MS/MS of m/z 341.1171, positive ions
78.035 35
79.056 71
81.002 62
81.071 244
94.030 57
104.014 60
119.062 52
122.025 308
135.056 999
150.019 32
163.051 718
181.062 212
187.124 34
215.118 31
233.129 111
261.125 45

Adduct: [M+H]+
Formula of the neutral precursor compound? C15H20N2O5S
SMILES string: C1(S(C)(=O)=O)CCCCC1N(C)C(=O)c1cccc(C(=O)O)n1
Instrument: Bruker timsTOF Pro 2
Which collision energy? 40 eV
Collision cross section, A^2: 172.6
